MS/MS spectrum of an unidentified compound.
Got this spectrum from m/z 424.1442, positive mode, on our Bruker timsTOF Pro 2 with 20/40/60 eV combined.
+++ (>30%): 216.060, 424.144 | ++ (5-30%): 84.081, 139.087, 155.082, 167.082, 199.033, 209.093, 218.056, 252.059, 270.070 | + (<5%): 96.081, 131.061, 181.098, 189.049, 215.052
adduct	[M+H]+
neutral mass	423.1365
fragments	270.070 C14H12N3OS+, 252.059 C14H10N3S+, 216.060 C11H10N3S+, 209.093 C10H13N2O3+, 167.082 C8H11N2O2+, 155.082 C7H11N2O2+, 139.087 C7H11N2O+, 84.081 C5H10N+
formula	C21H21N5O3S
rdbe	14
groups	amide; imide; urea; benzene ring; imidazole; thiazole
smiles	O=C(CCN1C(=O)NC2(CCCC2)C1=O)Nc1ccc(-c2cn3ccsc3n2)cc1
